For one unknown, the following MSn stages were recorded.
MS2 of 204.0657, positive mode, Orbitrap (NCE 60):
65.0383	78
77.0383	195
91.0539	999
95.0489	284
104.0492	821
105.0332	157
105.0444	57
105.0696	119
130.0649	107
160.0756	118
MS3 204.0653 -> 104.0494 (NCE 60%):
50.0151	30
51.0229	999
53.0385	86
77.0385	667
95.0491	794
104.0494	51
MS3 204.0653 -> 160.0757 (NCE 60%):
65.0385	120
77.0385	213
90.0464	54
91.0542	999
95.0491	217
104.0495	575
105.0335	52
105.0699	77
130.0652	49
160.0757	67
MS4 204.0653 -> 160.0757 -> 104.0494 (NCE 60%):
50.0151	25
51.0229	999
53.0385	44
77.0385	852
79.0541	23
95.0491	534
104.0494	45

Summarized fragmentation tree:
C11H10NO3+ -(CO2)-> C10H10NO+ -(C3H4O)-> C7H6N+
{"adduct": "[M+H]+", "formula": "C11H9NO3", "smiles": "Cc1nc(-c2ccccc2)oc1C(=O)O"}
